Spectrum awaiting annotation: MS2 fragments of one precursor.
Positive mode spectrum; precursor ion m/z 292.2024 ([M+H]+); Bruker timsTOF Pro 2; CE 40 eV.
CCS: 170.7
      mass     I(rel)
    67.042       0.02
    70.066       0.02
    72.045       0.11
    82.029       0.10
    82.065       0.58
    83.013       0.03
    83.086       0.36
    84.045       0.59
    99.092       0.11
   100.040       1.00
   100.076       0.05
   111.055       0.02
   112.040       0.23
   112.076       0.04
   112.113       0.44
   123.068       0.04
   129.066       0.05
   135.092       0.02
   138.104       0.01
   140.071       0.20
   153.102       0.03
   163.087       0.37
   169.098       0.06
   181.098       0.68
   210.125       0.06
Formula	C16H25N3O2
Name	N-(1-cyanobutan-2-yl)-1-cyclohexyl-5-oxopyrrolidine-3-carboxamide
Smiles	CCC(CC#N)NC(=O)C1CC(=O)N(C2CCCCC2)C1
